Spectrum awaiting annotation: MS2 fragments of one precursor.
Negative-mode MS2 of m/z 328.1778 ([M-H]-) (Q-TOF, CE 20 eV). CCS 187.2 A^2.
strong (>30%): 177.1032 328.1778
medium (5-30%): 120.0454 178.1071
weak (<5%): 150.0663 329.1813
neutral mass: 329.1852
precursor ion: C17H22N5O2-
fragments: 177.1032 C10H13N2O-, 120.0454 C7H6NO-
formula: C17H23N5O2
rdbe: 9
groups: phenol, aniline nitrogen, urea, benzene ring, piperazine, pyrazole
smiles: Cc1nn(C)c(C)c1NC(=O)N1CCN(c2cccc(O)c2)CC1
